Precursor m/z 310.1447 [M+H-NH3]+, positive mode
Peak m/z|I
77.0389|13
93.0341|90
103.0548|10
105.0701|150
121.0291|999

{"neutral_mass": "326.1630", "candidate_formulas": "C13H28Cl2N4O (-0.1 ppm), C19H22N2O3 (+2.9 ppm), C10H27N6O2PS (-4.3 ppm); 39 CHNOPSFCl formulas within 10 ppm", "formula": "C19H22N2O3", "precursor_ion": "C19H20NO3+", "groups": "amide, benzene ring", "smiles": "CC(Oc1ccc(C(=O)NC(C)(C)C(N)=O)cc1)c1ccccc1", "instrument": "Bruker timsTOF Pro 2", "collision_energy": "40 eV", "ccs": "188.3"}
